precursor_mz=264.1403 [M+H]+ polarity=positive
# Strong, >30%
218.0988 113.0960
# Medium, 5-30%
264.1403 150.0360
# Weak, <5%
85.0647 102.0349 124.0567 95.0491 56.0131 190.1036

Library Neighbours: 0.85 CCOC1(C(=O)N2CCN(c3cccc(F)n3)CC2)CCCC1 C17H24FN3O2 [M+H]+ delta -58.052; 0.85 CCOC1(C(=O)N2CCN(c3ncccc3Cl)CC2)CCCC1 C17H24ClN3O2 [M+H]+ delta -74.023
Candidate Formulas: C8H18FN7S (+0.7 ppm), C12H19F2NO3 (-1.1 ppm), C15H18FNO2 (+3.3 ppm)
Formula: C12H19F2NO3
Fragments: 218.0988 C10H14F2NO2+, 150.0360 C5H6F2NO2+, 124.0567 C4H8F2NO+, 113.0960 C7H13O+, 102.0349 C4H5FNO+, 85.0647 C5H9O+
Groups: amide
Smiles: CCOC1(C(=O)N2CC(OC(F)F)C2)CCCC1
Instrument: Orbitrap ID-X
Collision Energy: 15% (normalized)
